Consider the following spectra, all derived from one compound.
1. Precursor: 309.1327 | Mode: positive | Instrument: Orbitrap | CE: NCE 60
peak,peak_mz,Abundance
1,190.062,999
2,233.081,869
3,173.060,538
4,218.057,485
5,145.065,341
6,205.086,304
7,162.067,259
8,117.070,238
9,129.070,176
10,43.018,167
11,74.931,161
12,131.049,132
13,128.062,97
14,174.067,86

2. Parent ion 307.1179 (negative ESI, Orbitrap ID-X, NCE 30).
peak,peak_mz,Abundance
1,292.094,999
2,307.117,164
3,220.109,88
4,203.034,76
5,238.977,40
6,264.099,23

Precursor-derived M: 308.1254 from 309.1327 as [M+H]+; 308.1252 from 307.1179 as [M-H]-.
Which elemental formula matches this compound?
C16H20O6
Write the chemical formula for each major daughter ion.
from the [M+H]+ precursor, 233.081 C13H13O4+, 218.057 C12H10O4+, 190.062 C11H10O3+, 173.060 C11H9O2+, 145.065 C10H9O+
Identify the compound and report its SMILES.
Cc1c(CCOCCOC)c(=O)oc2cc(O)c(OC)cc12
